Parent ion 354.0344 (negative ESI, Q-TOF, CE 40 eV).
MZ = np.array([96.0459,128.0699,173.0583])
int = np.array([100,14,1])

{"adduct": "[M-H]-", "formula": "C15H18BrNO4", "name": "3-(4-bromophenyl)-3-[(3-methoxycyclobutyl)formamido]propanoic acid", "smiles": "COC1CC(C(=O)NC(CC(=O)O)c2ccc(Br)cc2)C1"}
